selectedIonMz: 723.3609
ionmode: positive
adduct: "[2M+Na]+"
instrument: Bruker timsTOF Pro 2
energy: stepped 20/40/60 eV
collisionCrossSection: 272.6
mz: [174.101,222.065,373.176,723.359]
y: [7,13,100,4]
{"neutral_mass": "350.1855", "precursor_ion": "C38H44N12NaO2+", "formula": "C19H22N6O", "groups": "urea, benzene ring, piperidine, pyrazole", "name": "N-(5-methyl-1-phenyl-1H-pyrazol-3-yl)-4-(1H-pyrazol-5-yl)piperidine-1-carboxamide", "smiles": "Cc1cc(NC(=O)N2CCC(c3ccn[nH]3)CC2)nn1-c1ccccc1"}
